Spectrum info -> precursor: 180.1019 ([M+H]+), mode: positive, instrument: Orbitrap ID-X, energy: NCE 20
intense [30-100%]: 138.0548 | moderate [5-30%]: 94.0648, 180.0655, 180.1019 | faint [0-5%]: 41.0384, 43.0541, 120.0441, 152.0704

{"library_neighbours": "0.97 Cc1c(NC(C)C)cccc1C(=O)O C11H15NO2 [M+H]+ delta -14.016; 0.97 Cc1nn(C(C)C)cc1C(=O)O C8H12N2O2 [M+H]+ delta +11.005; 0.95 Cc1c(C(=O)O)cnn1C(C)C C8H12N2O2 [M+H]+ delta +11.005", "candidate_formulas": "C10H13NO2 (0.0 ppm), C5H14ClN5 (+4.7 ppm)", "formula": "C10H13NO2", "precursor_ion": "C10H14NO2+", "fragments": "138.0548 C7H8NO2+, 94.0648 C6H8N+", "groups": "carboxylic acid; aniline nitrogen; benzene ring", "smiles": "CC(C)Nc1cccc(C(=O)O)c1"}
